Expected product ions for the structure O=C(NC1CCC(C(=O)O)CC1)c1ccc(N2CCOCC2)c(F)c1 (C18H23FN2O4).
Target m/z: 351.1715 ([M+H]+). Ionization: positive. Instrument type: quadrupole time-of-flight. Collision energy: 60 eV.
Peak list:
(81.0693,100)[C6H9+] (208.0777,74)[C11H11FNO2+] (91.0549,55) (138.0721,43)[C8H9FN+] (109.0450,37)[C7H6F+] (136.0545,36)[C8H7FN+] (164.0508,36)[C9H7FNO+] (181.0790,25)[C9H10FN2O+] (79.0544,22)[C6H7+] (208.0853,15) (118.0645,14)[C8H8N+] (209.0857,14)[C11H12FNO2+] (117.0571,13)[C8H7N+] (116.0488,12)[C8H6N+] (136.0590,11) (102.0327,11)[C7H4N+] (77.0364,11) (124.0541,11)[C7H7FN+] (96.0344,11).
